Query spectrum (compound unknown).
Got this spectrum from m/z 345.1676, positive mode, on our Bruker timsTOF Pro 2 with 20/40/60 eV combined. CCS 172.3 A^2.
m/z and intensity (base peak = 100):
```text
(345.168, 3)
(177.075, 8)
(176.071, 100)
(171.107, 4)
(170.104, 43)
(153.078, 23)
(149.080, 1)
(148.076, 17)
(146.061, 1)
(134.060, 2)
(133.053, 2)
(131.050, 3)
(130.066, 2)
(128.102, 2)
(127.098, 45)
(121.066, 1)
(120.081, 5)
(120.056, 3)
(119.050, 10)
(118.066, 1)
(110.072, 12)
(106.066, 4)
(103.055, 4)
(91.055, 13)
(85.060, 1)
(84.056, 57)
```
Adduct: [M+H]+
Fragments: 176.071 C10H10NO2+, 170.104 C6H12N5O+, 153.078 C6H9N4O+, 127.098 C5H11N4+, 84.056 C3H6N3+
Diagnostic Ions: 91.055 = benzyl/tropylium
Formula: C16H20N6O3
Smiles: CC(NC(=O)NC(C)c1nncn1C)c1ccc2c(c1)NC(=O)CO2
